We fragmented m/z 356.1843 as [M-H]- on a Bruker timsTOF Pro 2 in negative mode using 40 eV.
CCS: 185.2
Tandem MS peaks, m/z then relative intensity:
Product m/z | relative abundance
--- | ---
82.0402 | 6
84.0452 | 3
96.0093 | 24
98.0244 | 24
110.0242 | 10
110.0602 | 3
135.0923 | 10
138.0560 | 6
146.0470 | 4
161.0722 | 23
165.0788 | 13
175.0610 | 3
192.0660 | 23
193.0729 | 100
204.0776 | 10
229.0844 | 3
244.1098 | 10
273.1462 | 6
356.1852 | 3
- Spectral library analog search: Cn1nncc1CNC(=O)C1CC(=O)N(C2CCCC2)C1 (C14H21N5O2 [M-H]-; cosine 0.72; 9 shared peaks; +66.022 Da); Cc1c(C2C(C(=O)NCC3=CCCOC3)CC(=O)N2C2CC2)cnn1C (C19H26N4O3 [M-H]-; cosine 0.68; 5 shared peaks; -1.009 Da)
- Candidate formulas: C15H32ClNO6 (-0.7 ppm), C17H23N7O2 (+0.7 ppm), C14H32FN3O2S2 (-1.2 ppm), C14H29F2N3O3S (+5.1 ppm); 42 CHNOPSFCl formulas within 10 ppm
- Which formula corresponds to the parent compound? C17H23N7O2
- Peak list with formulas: 193.0729 C8H9N4O2-; 165.0788 C7H9N4O-; 161.0722 C9H9N2O-; 98.0244 C4H4NO2-; 96.0093 C4H2NO2-
- Predicted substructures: amide; lactam; pyrazole
- Proposed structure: Cc1c(C2C(C(=O)NCc3cnnn3C)CC(=O)N2C2CC2)cnn1C
